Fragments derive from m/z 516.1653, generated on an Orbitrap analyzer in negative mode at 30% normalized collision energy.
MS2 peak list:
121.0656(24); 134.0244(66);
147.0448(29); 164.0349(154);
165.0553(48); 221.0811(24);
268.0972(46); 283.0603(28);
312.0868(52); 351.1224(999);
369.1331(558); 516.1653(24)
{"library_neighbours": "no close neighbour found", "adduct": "[M-H]-", "candidate_formulas": "C15H36Cl2F2N7O2PS (-1.6 ppm), C29H27NO8 (-2.1 ppm), C20H34F2NO8PS (+2.9 ppm), C14H29Cl2F4N9O3 (+3.7 ppm), C34H20FN5 (+4.5 ppm); 198 CHNOPSFCl formulas within 5 ppm", "formula": "C29H27NO8", "fragments": "369.1331 C21H21O6-; 351.1224 C21H19O5-; 312.0868 C17H14NO5-; 268.0972 C16H14NO3-; 165.0553 C9H9O3-; 164.0349 C8H6NO3-; 134.0244 C7H4NO2-", "rdbe": "17", "smiles": "O=C(O)CCc1cc(C(=O)c2ccc(OC3CCCC3)cc2O)ccc1OCc1ccc2c(=O)[nH]oc2c1"}
